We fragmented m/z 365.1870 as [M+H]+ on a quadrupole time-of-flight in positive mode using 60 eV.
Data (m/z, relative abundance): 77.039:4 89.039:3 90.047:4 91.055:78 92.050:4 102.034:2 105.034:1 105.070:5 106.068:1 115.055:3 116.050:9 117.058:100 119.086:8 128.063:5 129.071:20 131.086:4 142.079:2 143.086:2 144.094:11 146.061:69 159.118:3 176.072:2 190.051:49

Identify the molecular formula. C22H24N2O3
Compound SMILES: Cc1cc(C)cc(C2CCN(C(=O)c3ccc(N4CCOC4=O)cc3)C2)c1
